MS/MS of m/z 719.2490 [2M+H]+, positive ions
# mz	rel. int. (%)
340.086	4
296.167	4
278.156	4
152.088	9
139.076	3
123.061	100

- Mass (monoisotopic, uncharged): 359.1203
- What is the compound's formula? C16H22FNO5S
- Which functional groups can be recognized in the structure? carboxylic acid, sulfonamide, benzene ring, aryl fluoride
- Structure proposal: Cc1ccc(CS(=O)(=O)NCC(C(=O)O)C2CCOCC2)cc1F
- Which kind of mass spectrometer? Bruker timsTOF Pro 2
- Collision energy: 60 eV
- CCS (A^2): 249.1
